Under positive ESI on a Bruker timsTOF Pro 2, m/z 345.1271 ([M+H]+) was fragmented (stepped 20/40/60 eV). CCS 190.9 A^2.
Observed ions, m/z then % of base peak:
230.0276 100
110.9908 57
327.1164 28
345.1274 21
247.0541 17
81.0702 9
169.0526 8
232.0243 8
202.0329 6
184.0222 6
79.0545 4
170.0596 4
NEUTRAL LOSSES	H2O (water) to 327.1164
FORMULA	C18H20N2O3S
SMILES	O=C(NC1CCC(O)CC1)c1cccc(NC(=O)c2cccs2)c1
